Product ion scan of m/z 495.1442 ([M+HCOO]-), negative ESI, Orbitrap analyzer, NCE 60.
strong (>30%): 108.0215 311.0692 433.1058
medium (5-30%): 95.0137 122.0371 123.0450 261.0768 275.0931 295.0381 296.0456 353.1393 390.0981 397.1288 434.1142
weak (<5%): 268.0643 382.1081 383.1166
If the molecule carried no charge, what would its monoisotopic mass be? 450.1459. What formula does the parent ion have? C25H24ClN4O5-. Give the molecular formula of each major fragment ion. 433.1058 C23H18ClN4O3-, 268.0643 C15H11ClN3-, 123.0450 C7H7O2-. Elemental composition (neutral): C24H23ClN4O3. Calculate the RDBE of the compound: 15. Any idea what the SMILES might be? COc1cc(OC)cc(C(=O)Nc2ccc(Cl)c(-c3nc4ccc(N(C)C)cc4[nH]3)c2)c1. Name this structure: HhAntag.
